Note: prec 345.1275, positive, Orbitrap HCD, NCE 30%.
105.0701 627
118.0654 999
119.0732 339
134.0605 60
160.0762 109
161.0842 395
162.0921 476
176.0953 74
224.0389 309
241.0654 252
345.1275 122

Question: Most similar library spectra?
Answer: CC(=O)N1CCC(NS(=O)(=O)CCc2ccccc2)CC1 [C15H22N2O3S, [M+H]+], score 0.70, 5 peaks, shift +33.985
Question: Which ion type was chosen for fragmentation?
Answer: [M+H]+
Question: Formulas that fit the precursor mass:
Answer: C13H23F2O6P (+0.6 ppm), C18H20N2O3S (+2.2 ppm), C21H16F4 (+4.1 ppm); 40 CHNOPSFCl formulas within 5 ppm
Question: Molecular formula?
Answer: C18H20N2O3S
Question: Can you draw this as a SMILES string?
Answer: CC(=O)N1CCc2cc(S(=O)(=O)NC(C)c3ccccc3)ccc21
